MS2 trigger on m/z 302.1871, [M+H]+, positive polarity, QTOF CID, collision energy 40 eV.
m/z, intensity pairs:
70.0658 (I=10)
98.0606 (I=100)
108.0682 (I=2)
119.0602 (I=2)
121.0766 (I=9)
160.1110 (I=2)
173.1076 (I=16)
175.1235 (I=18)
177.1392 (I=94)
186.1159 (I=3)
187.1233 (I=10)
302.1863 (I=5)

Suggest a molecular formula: C17H23N3O2. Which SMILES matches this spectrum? C1CCN(c2ccccc2NC(=O)C2CCCC(=O)N2)CC1.
